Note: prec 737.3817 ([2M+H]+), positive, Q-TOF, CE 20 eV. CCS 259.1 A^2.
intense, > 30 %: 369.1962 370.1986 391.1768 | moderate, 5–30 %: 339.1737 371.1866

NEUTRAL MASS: 368.1867
FORMULA: C19H29ClN2O3
PRECURSOR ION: C38H59Cl2N4O6+
